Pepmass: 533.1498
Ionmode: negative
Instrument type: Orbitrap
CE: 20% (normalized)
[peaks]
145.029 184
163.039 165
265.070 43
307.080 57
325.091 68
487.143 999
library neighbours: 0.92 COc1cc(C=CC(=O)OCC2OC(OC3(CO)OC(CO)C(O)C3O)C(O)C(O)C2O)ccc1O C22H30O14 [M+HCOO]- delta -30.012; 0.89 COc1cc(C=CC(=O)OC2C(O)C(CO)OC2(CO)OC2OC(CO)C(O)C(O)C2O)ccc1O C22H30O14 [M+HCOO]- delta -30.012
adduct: [M+HCOO]-
neutral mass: 488.1530
formula: C21H28O13
fragments: 487.143 C21H27O13-, 325.091 C15H17O8-, 307.080 C15H15O7-, 163.039 C9H7O3-, 145.029 C9H5O2-
diagnostic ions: 163.039 = coumarate
rdbe: 8
class: Cinnamic acids and derivatives / Hydroxycinnamic acids and derivatives
groups: ester; phenol; alcohol; glycoside; benzene ring
smiles: O=C(C=Cc1ccc(O)cc1)OCC1OC(OC2(CO)OC(CO)C(O)C2O)C(O)C(O)C1O
